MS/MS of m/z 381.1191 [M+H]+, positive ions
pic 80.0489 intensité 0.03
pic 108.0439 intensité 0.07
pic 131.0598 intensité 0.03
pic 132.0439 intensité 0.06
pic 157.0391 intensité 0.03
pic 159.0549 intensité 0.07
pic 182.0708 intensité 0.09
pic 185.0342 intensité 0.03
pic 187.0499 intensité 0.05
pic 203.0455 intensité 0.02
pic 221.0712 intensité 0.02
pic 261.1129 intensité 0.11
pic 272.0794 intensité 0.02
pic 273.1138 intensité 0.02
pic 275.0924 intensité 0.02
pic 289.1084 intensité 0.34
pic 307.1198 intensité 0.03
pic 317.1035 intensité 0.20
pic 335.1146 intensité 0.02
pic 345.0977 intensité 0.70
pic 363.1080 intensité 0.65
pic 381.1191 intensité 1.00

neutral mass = 380.1121
candidate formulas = C15H21FO10 (-0.1 ppm), C19H16N4O5 (-0.6 ppm), C11H20N6O7S (+1.1 ppm), C13H27Cl2FN2O3S (+3.9 ppm); 72 CHNOPSFCl formulas within 5 ppm
formula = C19H16N4O5
fragments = 363.1080 C19H15N4O4+; 345.0977 C19H13N4O3+; 289.1084 C17H13N4O+
groups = carboxylic acid, phenol, aniline nitrogen, benzene ring, pyrimidine
smiles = O=C(O)Cc1ccc(Nc2nccc(Nc3ccc(O)c(C(=O)O)c3)n2)cc1
name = 5-))2-)4-(Carboxymethyl)anilino(pyrimidin-4-yl(amino(-2-hydroxybenzoic acid
instrument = Orbitrap ID-X
collision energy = stepped or merged NCE 20/30/60
